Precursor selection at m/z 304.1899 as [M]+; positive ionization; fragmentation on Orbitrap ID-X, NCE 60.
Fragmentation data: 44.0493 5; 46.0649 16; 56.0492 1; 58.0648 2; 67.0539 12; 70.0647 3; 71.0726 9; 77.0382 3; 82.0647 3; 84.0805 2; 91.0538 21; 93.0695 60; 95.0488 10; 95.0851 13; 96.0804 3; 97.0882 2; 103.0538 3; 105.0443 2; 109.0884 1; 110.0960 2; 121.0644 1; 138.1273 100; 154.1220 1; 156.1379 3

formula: C18H26NO3+
precursor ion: C18H26NO3+
diagnostic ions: 91.0538 = benzyl/tropylium
smiles: C[N+]1(C)C2CCC1CC(OC(=O)C(CO)c1ccccc1)C2
name: Methylatropine
